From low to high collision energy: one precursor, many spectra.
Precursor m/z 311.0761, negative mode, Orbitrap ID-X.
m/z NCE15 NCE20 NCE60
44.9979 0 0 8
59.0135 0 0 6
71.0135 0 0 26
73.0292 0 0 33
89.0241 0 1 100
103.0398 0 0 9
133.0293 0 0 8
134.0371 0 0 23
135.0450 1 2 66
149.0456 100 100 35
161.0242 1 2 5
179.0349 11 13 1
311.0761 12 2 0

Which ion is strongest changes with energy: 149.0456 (C5H9O5-) at the low end, 89.0241 (C3H5O3-) at the high end.
Adduct	[M-H]-
Formula	C14H16O8
Class	Phenylpropanoids and polyketides > Cinnamic acids and derivatives > Hydroxycinnamic acids and derivatives
Np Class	Shikimates and Phenylpropanoids; Phenylpropanoids (C6-C3)
Smiles	CC(OC(=O)C=Cc1ccc(O)c(O)c1)(C(=O)O)C(O)CO
Name	(2S,3S)-2-[(E)-3-(3,4-dihydroxyphenyl)prop-2-enoyl]oxy-3,4-dihydroxy-2-methylbutanoic acid
